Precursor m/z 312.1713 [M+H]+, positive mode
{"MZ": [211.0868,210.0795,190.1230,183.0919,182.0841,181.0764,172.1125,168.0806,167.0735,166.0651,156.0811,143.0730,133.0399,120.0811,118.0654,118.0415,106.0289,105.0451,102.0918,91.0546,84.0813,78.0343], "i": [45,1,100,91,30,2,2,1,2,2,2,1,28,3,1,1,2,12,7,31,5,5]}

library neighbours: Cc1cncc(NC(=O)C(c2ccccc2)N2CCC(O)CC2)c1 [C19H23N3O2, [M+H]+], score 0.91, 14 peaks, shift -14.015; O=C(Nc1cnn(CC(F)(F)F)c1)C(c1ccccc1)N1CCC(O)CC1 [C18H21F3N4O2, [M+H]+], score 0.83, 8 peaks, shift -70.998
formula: C18H21N3O2
rdbe: 10
smiles: O=C(Nc1cccnc1)C(c1ccccc1)N1CCC(O)CC1
instrument: Bruker timsTOF Pro 2
collision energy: 40 eV
ccs: 179.5
